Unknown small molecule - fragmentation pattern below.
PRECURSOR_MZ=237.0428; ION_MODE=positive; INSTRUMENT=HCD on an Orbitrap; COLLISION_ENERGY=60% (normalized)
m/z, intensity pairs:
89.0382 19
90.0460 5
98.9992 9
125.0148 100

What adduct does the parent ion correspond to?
[M+H]+
Mass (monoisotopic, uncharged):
236.0353
Characteristic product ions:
125.0148 = chlorobenzyl
Chemical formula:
C11H9ClN2O2
SMILES:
n1(Cc2cccc(Cl)c2)cc(C(=O)O)cn1
